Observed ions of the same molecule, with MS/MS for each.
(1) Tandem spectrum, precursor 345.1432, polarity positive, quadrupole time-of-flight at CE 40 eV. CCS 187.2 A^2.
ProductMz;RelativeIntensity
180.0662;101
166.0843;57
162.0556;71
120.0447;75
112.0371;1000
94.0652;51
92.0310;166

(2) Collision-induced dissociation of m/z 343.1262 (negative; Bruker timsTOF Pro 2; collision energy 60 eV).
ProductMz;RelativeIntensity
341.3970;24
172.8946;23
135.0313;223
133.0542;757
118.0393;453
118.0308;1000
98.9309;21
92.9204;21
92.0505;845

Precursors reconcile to 344.1359 from 345.1432 as [M+H]+; 344.1335 from 343.1262 as [M-H]-.
1. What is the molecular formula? C16H19F3N2O3
2. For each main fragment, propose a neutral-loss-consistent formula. from the [M-H]- precursor, 135.0313 C5H4F3N-, 92.0505 C6H6N-
3. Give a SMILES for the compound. c1(NC(C)=O)ccc(C(=O)OC2CCN(CC(F)(F)F)CC2)cc1
